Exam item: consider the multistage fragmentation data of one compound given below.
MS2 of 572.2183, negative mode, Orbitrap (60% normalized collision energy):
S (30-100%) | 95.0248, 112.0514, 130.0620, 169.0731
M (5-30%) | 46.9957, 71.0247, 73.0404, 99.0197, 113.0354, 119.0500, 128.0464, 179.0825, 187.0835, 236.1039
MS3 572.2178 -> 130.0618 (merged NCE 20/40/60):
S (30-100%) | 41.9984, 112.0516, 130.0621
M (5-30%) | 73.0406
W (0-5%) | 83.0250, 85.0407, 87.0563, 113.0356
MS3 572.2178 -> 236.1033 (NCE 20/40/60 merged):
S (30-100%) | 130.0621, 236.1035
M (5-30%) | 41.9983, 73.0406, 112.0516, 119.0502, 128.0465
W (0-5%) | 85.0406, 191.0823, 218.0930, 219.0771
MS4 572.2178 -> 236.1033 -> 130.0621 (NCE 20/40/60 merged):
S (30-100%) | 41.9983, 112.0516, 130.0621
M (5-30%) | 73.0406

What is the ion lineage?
C27H34N5O7S- -(C23H26N2O5S)-> C4H8N3O2-
C27H34N5O7S- -(C16H20N2O4S)-> C11H14N3O3- -(C7H6O)-> C4H8N3O2-
adduct: [M-H]-
formula: C27H35N5O7S
class: Amino acids, peptides, and analogues
np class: Amino acids and Peptides; Small peptides; Tripeptides
name: MET-enkephalin
smiles: CSCCC(NC(=O)C(Cc1ccccc1)NC(=O)CNC(=O)CNC(=O)C(N)Cc1ccc(O)cc1)C(=O)O
reported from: Mytilus edulis
